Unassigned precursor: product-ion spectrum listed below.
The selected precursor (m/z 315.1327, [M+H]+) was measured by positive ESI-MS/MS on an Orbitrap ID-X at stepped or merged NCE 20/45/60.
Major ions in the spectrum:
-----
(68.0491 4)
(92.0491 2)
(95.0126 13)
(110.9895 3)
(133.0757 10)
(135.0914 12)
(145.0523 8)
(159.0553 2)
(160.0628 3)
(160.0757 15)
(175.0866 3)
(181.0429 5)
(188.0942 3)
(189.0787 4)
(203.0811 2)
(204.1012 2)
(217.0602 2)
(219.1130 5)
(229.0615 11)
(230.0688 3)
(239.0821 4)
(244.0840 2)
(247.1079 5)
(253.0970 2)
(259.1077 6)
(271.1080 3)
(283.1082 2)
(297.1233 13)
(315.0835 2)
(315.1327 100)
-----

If [M+H]+ is correct, the neutral compound is 315.1327 - 1.0073 = 314.1254 Da.
The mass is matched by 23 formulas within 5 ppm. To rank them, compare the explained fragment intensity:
C17H18N2O4 -3.9 ppm, 95%
C11H19N6O3P -0.6 ppm, 93%
C12H19ClN6O2 -1.2 ppm, 92%
C10H15FN8O3 +1.0 ppm, 85%
C15H20F2N2OS -3.2 ppm, 79%
Note: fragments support C17H18N2O4 best. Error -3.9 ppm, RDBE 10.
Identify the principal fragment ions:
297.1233 C17H17N2O3+, loss of water (H2O)
259.1077 C14H15N2O3+, loss of C3H4O
247.1079 C13H15N2O3+, loss of C4H4O
229.0615 C12H9N2O3+, loss of C5H10O
160.0757 C10H10NO+, loss of C7H9NO3
145.0523 C9H7NO+, loss of C8H12NO3
135.0914 C8H11N2+, loss of C9H8O4
133.0757 C8H9N2+, loss of C9H10O4
95.0126 C5H3O2+, loss of C12H16N2O2
Putative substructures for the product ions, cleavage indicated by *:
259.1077 *CCN(*)c1cc(NC(=O)c2ccco2)ccc1OC
247.1079 *C(=O)Nc1ccc(OC)c(N2CCCCC2=O)c1
229.0615 *N(*)c1cc(NC(=O)c2ccco2)ccc1OC
95.0126 *C(=O)c1ccco1
The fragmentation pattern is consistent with COc1ccc(NC(=O)c2ccco2)cc1N1CCCCC1=O, formula C17H18N2O4.
